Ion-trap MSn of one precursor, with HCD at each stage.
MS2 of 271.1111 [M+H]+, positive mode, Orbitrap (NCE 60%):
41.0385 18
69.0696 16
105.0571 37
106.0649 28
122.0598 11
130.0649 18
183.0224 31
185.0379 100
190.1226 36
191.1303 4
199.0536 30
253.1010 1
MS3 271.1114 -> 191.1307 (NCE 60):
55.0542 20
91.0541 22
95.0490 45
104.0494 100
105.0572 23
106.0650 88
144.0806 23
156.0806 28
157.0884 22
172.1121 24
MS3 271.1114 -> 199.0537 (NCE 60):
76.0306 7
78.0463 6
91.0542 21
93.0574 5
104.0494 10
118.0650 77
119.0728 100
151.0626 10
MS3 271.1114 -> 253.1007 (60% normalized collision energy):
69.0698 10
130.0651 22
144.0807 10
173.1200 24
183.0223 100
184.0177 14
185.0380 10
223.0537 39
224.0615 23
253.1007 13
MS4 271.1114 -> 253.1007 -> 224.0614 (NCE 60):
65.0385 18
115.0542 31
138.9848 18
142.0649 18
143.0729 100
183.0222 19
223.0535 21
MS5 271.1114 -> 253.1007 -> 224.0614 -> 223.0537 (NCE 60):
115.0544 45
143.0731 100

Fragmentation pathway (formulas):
C12H19N2O3S+ -(H2NO2S)-> C12H17NO+
C12H19N2O3S+ -(C4H8O)-> C8H11N2O2S+
C12H19N2O3S+ -(H2O)-> C12H17N2O2S+ -(C2H5)-> C10H12N2O2S+ -(H)-> C10H11N2O2S+
{"formula": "C12H18N2O3S", "smiles": "NS(=O)(=O)c1ccc(N2CCC(CO)CC2)cc1"}
